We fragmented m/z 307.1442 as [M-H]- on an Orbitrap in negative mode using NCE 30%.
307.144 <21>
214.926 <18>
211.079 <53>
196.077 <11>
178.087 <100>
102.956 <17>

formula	C19H20N2O2
